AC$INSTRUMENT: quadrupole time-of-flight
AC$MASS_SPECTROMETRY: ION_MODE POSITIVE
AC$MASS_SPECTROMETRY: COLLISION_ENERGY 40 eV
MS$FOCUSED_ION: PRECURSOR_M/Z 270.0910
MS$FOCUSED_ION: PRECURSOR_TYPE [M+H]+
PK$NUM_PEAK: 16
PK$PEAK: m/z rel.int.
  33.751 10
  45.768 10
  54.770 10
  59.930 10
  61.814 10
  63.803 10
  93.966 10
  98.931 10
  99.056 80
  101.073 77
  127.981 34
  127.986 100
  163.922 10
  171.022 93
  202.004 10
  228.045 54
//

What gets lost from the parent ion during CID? C3H6 (propene) to 228.045
Determine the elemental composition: C11H15N3O3S
Sum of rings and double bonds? 6
Substructures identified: amide; lactam; piperazine; thiazole
Give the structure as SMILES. CC(C)N1CCN(C(=O)c2csc(=O)[nH]2)CC1=O
Exam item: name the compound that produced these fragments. 4-(2-oxo-2,3-dihydro-1,3-thiazole-4-carbonyl)-1-(propan-2-yl)piperazin-2-one
